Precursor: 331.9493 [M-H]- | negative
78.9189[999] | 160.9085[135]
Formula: C13H8BrN3OS
What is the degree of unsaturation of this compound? 11
Which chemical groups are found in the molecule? amide, benzene ring, thiophene, aryl bromide
Molecular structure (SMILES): s1ccc(Br)c1C(=O)Nc1ccc2nccnc2c1
MS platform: Bruker timsTOF Pro 2
Energy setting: 60 eV
Collision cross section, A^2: 163.1
